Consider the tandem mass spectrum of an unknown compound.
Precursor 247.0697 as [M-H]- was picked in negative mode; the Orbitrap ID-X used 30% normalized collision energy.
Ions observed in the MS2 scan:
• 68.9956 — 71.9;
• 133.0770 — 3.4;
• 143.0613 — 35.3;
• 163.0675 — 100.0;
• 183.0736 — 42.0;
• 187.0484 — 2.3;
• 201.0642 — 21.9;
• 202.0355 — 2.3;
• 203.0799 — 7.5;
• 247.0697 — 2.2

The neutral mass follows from [M-H]- as 247.0697 + 1.0073 = 248.0770 Da.
Formula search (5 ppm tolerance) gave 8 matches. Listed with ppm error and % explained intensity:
C8H8N8O2 -0.2 ppm, 12%
C10H11F3N2O2 -1.2 ppm, 88%
C5H12ClF3N6 +2.3 ppm, 76%
C11H15F2O2P -3.2 ppm, 3%
C13H10F2N2O +3.5 ppm, 63%
Result: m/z 201.0642 explained (C9H8F3N2-, C10H11F3N2O2); not explained (C5H12ClF3N6).
In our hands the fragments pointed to C10H11F3N2O2: -1.2 ppm, RDBE 5.
Fragment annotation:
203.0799 C9H10F3N2-, loss of carbon dioxide (CO2)
201.0642 C9H8F3N2-, loss of formic acid (or H2O + CO) (CH2O2)
183.0736 C9H9F2N2-, loss of CHFO2
163.0675 C9H8FN2-, loss of CH2F2O2
143.0613 C9H7N2-, loss of CH3F3O2
133.0770 C8H9N2-, loss of C2HF3O2
68.9956 CF3-, loss of C9H10N2O2
Correct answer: O=C(O)Cn1nc(C(F)(F)F)c2c1CCCC2 with formula C10H11F3N2O2
